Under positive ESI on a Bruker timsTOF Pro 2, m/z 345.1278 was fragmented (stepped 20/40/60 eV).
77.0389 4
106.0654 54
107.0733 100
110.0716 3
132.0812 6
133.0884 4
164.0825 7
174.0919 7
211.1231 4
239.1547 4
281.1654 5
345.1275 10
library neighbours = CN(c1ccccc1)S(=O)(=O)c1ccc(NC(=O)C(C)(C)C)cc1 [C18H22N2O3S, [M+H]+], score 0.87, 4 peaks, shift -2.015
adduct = [M+H]+
formula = C18H20N2O3S
precursor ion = C18H21N2O3S+
fragments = 174.0919 C11H12NO+, 133.0884 C9H11N+, 132.0812 C9H10N+, 107.0733 C7H9N+, 106.0654 C7H8N+
smiles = CC(=O)N1CCCc2ccc(S(=O)(=O)Nc3ccc(C)cc3)cc21
